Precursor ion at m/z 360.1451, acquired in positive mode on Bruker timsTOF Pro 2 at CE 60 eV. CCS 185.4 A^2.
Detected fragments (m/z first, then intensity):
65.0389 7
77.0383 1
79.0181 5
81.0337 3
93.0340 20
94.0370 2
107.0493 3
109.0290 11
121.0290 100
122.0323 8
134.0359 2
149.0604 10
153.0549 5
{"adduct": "[M+H]+", "formula": "C19H21NO6", "smiles": "c1cccc2c1OC(C)C(C(=O)N(C)Cc1cc(C(=O)OC)c(C)o1)O2"}
